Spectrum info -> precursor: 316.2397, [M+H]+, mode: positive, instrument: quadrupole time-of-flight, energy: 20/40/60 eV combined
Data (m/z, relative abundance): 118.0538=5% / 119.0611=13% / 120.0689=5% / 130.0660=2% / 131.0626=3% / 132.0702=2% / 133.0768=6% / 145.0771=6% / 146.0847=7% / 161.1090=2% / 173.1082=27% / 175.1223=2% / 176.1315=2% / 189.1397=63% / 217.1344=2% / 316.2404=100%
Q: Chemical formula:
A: C19H29N3O
Q: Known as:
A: N-cyclohexyl-2-{[2-(piperidin-1-yl)phenyl]amino}acetamide
Q: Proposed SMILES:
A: O=C(CNc1ccccc1N1CCCCC1)NC1CCCCC1
